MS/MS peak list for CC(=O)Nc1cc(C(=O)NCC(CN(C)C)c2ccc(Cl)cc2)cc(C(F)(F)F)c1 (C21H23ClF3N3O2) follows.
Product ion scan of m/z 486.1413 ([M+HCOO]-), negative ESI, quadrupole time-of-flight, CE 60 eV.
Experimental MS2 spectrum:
      m/z     Abund
===================
  137.016        13
  159.030         2
  160.038       100
  186.017        16
  195.037        15
  201.041        75
  202.049        83
  203.044         2
  215.044        37
  227.042         2
  255.039         5
  257.054        11
  304.082         2
  345.085         5
  346.094        13
  381.061        14
CCS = 215.3
